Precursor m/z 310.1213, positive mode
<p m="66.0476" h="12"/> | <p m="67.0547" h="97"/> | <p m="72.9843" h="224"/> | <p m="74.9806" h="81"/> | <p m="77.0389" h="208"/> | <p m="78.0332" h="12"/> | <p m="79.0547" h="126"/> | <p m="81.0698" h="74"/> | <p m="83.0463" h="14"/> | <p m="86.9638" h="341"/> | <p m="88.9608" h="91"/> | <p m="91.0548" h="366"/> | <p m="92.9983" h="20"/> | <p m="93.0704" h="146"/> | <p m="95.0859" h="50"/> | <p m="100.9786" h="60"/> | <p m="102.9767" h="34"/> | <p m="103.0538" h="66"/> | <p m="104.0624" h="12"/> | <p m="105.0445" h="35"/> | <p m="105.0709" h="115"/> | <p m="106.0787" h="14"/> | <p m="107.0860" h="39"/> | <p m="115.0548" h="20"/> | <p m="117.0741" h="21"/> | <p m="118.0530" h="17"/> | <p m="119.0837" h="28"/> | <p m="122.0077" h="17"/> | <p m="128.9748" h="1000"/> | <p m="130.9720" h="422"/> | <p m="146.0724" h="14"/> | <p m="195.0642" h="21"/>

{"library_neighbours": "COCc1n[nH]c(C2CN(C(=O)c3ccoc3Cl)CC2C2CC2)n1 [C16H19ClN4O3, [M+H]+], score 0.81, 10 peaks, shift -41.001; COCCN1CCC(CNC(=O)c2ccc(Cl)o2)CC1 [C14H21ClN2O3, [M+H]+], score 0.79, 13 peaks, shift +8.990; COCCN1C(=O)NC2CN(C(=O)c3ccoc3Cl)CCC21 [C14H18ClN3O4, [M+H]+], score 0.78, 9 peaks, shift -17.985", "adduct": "[M+H]+", "candidate_formulas": "C16H20ClNO3 (+2.8 ppm), C12H18F3N3OS (+5.7 ppm), C9H14F3N7O2 (-6.7 ppm), C13H24ClNO3S (-8.1 ppm), C17H15N3O3 (+8.7 ppm); 38 CHNOPSFCl formulas within 10 ppm", "formula": "C16H20ClNO3", "rdbe": "7", "name": "2-(2-chlorofuran-3-carbonyl)-1-(oxan-4-yl)-2-azaspiro[3.3]heptane", "smiles": "C1(C2CCOCC2)N(C(=O)c2ccoc2Cl)CC12CCC2", "instrument": "Bruker timsTOF Pro 2", "collision_energy": "60 eV", "ccs": "169.6"}
